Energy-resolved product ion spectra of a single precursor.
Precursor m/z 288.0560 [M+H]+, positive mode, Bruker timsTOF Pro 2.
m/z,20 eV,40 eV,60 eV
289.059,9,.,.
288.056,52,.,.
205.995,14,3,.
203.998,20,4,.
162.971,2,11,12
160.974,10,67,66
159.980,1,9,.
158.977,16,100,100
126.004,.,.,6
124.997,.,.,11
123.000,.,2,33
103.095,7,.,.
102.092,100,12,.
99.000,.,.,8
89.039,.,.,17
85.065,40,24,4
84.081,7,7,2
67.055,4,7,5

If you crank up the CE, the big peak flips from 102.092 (C5H12NO+) to 158.977 (C7H5Cl2+).
Formula: C13H15Cl2NO2
Smiles: O=C(Cc1ccc(Cl)cc1Cl)NCC1CCCO1
